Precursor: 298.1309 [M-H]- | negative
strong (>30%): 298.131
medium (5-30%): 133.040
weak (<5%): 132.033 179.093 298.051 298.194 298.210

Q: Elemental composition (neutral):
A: C15H17N5O2
Q: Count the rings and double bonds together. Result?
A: 10
Q: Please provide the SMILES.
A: COCc1nc2n(n1)CC(Nc1nc3ccccc3o1)CC2
Q: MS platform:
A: Orbitrap ID-X
Q: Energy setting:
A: 20% (normalized)
